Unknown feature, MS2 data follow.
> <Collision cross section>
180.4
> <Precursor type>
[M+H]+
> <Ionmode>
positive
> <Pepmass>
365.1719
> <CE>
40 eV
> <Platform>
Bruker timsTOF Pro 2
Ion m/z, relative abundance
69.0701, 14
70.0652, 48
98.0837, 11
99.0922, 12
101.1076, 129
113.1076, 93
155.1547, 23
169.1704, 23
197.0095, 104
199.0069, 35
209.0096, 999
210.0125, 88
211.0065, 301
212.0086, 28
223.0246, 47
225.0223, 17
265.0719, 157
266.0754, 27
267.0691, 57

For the [M+H]+ case the neutral comes to 365.1719 - 1.0073 = 364.1646 Da.
73 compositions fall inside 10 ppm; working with C16H24ClF3N4 (+1.3 ppm; RDBE 5).
Sub-formulas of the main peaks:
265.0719 C11H13ClF3N2+, loss of C5H12N2
209.0096 C7H5ClF3N2+, loss of C9H20N2
197.0095 C6H5ClF3N2+, loss of C10H20N2
113.1076 C6H13N2+, loss of C10H12ClF3N2
101.1076 C5H13N2+, loss of C11H12ClF3N2
Candidate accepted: CC(C)C(CNc1ncc(C(F)(F)F)cc1Cl)N1CCN(C)CC1, C16H24ClF3N4.
